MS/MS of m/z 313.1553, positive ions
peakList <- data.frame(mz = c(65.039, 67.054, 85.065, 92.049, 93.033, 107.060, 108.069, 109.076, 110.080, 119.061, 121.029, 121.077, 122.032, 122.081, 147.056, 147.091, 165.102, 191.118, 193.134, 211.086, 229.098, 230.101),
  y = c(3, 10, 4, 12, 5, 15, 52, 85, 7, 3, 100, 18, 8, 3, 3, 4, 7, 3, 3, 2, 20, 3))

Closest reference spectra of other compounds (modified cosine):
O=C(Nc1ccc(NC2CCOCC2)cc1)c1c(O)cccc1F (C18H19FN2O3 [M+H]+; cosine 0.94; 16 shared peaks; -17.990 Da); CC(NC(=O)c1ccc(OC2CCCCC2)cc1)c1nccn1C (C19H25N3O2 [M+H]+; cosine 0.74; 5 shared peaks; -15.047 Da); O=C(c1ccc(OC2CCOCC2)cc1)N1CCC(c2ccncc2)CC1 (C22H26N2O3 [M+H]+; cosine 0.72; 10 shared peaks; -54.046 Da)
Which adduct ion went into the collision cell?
[M+H]+
Exact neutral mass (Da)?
312.1474
Formula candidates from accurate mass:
C11H20N8OS (-0.2 ppm), C11H26ClN4O2P (-0.5 ppm), C18H20N2O3 (+2.0 ppm), C8H18F2N8O3 (+3.3 ppm), C15H24ClF3O (+4.0 ppm); 37 CHNOPSFCl formulas within 10 ppm
Top-ranked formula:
C18H20N2O3
PRECURSOR_FORMULA:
C18H21N2O3+
Q: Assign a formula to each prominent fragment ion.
229.098 C13H13N2O2+; 121.077 C7H9N2+; 121.029 C7H5O2+; 109.076 C6H9N2+; 108.069 C6H8N2+
Can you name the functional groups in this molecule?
amide, phenol, aniline nitrogen, benzene ring
Can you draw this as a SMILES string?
O=C(Nc1ccc(NC2CCOCC2)cc1)c1ccccc1O
Best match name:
2-hydroxy-N-{4-[(oxan-4-yl)amino]phenyl}benzamide
MS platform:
Bruker timsTOF Pro 2
Collision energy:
40 eV
Collision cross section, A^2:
183.3
